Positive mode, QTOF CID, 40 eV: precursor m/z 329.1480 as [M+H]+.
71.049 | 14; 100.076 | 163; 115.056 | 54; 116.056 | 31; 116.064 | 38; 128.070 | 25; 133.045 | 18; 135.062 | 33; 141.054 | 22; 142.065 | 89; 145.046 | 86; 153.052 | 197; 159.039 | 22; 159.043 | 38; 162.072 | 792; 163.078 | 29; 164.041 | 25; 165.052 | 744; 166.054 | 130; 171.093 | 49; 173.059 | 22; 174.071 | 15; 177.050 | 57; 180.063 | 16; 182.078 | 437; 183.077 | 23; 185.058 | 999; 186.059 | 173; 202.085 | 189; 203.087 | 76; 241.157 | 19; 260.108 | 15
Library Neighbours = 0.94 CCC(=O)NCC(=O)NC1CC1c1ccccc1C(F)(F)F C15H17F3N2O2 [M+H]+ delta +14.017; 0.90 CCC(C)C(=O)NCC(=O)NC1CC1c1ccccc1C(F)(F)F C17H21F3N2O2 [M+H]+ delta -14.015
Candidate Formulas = C8H22Cl2N10 (+0.4 ppm), C14H24F3O3P (-2.4 ppm), C16H19F3N2O2 (+2.6 ppm), C9H22FN6O4P (-5.2 ppm); 50 CHNOPSFCl formulas within 10 ppm
Formula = C16H19F3N2O2
Fragments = 153.052 C9H7F2+, 100.076 C5H10NO+
Smiles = CCCC(=O)NCC(=O)NC1CC1c1ccccc1C(F)(F)F
